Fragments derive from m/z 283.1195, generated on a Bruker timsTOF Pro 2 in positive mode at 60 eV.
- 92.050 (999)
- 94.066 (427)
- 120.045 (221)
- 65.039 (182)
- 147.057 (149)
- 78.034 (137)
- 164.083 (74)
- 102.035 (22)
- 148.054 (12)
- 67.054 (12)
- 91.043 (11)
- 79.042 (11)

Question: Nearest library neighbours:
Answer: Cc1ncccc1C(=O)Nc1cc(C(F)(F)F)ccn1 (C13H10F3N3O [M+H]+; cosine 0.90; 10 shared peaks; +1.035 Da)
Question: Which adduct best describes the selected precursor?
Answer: [M+H]+
Question: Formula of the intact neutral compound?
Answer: C15H14N4O2
Question: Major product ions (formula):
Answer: 164.083 C8H10N3O+, 147.057 C8H7N2O+, 120.045 C7H6NO+, 94.066 C6H8N+, 92.050 C6H6N+, 78.034 C5H4N+
Question: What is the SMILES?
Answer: Cc1ncccc1C(=O)Nc1ncnc2oc(C)c(C)c12
